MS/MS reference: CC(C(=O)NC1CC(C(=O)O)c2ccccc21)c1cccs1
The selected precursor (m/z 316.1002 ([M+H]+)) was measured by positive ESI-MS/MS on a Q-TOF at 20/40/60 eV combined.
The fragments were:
77.039 : 6% "C6H5+"; 79.055 : 7% "C6H7+"; 91.055 : 8% "C7H7+"; 103.055 : 3% "C8H7+"; 105.070 : 13% "C8H9+"; 111.027 : 46% "C6H7S+"; 113.042 : 4% "C6H9S+"; 115.055 : 100% "C9H7+"; 117.070 : 20% "C9H9+"; 132.081 : 12% "C9H10N+"; 133.065 : 87% "C9H9O+"; 139.022 : 4% "C7H7OS+"; 143.050 : 3% "C10H7O+"; 156.048 : 59% "C7H10NOS+"; 161.060 : 51% "C10H9O2+"; 270.096 : 20% "C16H16NOS+"
Ion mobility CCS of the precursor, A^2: 169.6
